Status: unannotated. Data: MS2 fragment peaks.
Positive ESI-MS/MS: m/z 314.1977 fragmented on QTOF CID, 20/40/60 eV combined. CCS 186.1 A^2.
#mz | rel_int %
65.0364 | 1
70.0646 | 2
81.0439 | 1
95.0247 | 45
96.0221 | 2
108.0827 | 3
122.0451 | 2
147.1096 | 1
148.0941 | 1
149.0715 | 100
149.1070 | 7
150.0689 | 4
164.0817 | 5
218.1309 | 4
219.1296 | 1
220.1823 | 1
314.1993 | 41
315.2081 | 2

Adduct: [M+H]+
Formula: C17H23N5O
Smiles: n1(C)cc(C2CCCN2C(=O)c2cnn(C3CCC3)c2)c(C)n1
